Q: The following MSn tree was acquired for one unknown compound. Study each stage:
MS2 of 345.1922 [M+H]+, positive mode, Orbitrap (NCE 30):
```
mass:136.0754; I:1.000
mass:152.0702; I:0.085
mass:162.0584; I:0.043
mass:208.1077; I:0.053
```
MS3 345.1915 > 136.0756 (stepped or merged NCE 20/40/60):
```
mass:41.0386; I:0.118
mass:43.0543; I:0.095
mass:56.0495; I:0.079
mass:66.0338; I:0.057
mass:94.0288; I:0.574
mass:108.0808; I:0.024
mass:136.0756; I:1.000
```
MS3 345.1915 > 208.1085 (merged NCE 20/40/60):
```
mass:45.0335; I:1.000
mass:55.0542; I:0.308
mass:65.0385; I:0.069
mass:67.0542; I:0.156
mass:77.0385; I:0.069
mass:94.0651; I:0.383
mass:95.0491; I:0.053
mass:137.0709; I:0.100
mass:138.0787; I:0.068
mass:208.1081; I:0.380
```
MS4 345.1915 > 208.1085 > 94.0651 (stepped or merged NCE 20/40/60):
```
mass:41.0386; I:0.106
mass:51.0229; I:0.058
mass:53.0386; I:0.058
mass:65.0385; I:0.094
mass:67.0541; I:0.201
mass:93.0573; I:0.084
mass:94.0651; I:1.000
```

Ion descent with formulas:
C18H25N4O3+ -(C10H15N3O2)-> C8H10NO+
C18H25N4O3+ -(C8H11NO)-> C10H14N3O2+ -(C4H6N2O2)-> C6H8N+
FORMULA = C18H24N4O3
SMILES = CCCn1cccc1C(=O)N1CCC2CCC21c1nnc(COC)o1
